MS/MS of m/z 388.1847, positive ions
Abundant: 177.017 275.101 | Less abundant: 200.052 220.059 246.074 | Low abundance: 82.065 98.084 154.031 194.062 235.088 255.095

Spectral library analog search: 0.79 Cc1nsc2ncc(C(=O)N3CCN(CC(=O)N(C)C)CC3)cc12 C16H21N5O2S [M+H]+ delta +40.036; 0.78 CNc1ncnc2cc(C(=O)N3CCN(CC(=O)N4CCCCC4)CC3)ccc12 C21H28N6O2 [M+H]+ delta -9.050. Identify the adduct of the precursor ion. [M+H]+. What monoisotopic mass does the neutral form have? 387.1770. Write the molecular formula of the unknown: C18H24F3N3O3. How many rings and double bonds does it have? 7. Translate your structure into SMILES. Cc1cc(C(=O)N2CCN(CC(=O)N3CCCCC3)CC2)c(C(F)(F)F)o1. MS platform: Bruker timsTOF Pro 2. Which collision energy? 40 eV. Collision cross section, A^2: 195.0.
